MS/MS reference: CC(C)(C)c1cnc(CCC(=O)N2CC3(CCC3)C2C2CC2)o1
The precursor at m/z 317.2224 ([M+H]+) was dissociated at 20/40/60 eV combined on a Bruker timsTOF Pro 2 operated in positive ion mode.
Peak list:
77.040 [15] 79.056 [24] 81.071 [17] 91.055 [6] 93.071 [23] 96.082 [3] 98.098 [13] 100.040 [10] 121.102 [24] 134.097 [8] 162.092 [6] 180.103 [100] 197.129 [21] 209.129 [4] 299.213 [2] 317.224 [19]
